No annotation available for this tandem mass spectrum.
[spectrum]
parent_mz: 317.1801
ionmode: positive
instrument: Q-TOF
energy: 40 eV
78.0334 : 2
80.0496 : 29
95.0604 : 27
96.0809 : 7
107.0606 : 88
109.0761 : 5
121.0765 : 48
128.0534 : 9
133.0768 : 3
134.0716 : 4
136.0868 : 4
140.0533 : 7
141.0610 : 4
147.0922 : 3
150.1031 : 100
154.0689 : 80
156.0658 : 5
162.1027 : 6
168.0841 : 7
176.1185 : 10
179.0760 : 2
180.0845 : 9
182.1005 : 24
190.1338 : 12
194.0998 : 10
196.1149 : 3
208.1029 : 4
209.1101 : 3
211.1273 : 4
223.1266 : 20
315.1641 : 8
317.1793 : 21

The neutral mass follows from [M+H]+ as 317.1801 - 1.0073 = 316.1728 Da.
Accurate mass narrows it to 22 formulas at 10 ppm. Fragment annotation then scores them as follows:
C14H25FN4OS -1.5 ppm, 99%
C17H24N4S +2.1 ppm, 99%
C16H29ClN2S -3.7 ppm, 72%
C14H22F2N4O2 +5.5 ppm, 76%
C14H28N4S2 -8.6 ppm, 91%
Coverage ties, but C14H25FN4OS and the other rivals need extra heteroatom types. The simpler C17H24N4S is right (+2.1 ppm; RDBE 8).
Major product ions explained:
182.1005 C10H16NS+, loss of C7H9N3
154.0689 C8H12NS+, loss of C9H13N3
150.1031 C8H12N3+, loss of C9H13NS
121.0765 C7H9N2+, loss of C10H16N2S
107.0606 C6H7N2+, loss of C11H18N2S
95.0604 C5H7N2+, loss of C12H18N2S
80.0496 C5H6N+, loss of C12H19N3S
Our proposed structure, CC(C)c1csc(C2CCCN(Cc3ccnc(N)c3)C2)n1, matches the formula C17H24N4S.
